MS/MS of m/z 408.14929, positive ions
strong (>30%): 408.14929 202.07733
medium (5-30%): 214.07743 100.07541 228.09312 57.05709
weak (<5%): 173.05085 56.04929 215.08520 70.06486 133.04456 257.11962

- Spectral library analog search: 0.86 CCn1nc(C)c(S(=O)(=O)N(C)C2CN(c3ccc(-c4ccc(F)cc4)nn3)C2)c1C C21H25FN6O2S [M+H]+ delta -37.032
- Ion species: [M+H]+
- Formulas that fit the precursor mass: C18H22FN5O3S (-1.8 ppm), C15H28F3NO4S2 (+2.0 ppm), C17H27Cl2F4NO (+3.5 ppm); 71 CHNOPSFCl formulas within 5 ppm
- Candidate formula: C18H22FN5O3S
- Rings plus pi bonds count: 10
- Putative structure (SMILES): CN(C1CN(c2ccc(-c3ccc(F)cc3)nn2)C1)S(=O)(=O)N1CCOCC1
- Instrument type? Orbitrap ID-X
- Energy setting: stepped or merged NCE 20/45/60
